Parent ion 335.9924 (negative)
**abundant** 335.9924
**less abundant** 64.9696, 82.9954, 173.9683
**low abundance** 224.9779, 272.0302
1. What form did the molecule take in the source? [M-H]-
2. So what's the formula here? C15H12ClNO2S2
3. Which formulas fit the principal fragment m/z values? 173.9683 C5H4NO2S2-, 82.9954 C4H3S-, 64.9696 HO2S-
4. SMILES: O=S(=O)(NCc1cccs1)c1ccc(Cl)c2ccccc12
5. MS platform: Orbitrap ID-X
6. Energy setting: NCE 20%
